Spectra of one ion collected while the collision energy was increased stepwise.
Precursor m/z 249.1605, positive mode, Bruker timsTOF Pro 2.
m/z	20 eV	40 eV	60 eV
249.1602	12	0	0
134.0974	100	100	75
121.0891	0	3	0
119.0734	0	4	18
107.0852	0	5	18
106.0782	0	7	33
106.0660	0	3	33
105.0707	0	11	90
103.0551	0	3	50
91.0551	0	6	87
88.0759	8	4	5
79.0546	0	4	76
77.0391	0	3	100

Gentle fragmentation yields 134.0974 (C9H12N+) as the main ion, while stronger fragmentation makes 77.0391 (C6H5+) the main ion.
{"adduct": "[M+H]+", "formula": "C14H20N2O2", "name": "2-[(3,4-dimethylphenyl)amino]-1-(morpholin-4-yl)ethan-1-one", "smiles": "Cc1ccc(NCC(=O)N2CCOCC2)cc1C"}
